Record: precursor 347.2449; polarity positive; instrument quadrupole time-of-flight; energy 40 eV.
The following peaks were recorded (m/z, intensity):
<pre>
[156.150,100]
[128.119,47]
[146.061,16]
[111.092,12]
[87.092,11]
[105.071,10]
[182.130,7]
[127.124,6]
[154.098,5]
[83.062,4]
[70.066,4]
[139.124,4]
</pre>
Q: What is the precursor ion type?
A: [M+H]+
Q: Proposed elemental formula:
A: C19H30N4O2
Q: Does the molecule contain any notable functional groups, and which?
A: secondary amine, tertiary amine, urea, benzene ring, piperazine, pyrrolidine
Q: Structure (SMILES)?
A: C1CNCC1N1CCN(C(=O)NCc2ccccc2COCC)CC1
